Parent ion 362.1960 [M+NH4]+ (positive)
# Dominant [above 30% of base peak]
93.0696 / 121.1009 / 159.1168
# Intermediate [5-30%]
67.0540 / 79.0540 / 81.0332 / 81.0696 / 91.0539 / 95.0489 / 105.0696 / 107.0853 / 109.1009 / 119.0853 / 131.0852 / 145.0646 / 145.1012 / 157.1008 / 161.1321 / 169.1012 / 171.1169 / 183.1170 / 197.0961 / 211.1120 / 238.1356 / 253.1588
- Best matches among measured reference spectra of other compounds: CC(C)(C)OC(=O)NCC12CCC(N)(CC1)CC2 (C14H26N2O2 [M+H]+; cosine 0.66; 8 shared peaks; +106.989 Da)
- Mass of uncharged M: 344.1624
- Empirical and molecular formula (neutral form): C20H24O5
- Major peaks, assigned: 253.1588 C18H21O+; 159.1168 C12H15+; 121.1009 C9H13+; 109.1009 C8H13+; 105.0696 C8H9+; 95.0489 C6H7O+; 93.0696 C7H9+; 67.0540 C5H7+
- Total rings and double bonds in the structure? 9
- So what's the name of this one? Isochiliolide lactone
- Candidate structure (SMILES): CC1CCC2(C)C3(C)CCC2(OC3=O)C12CC(c1ccoc1)OC2=O
- Producer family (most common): Asteraceae
- Which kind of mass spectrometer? Orbitrap ID-X
- Collision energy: 60% (normalized)
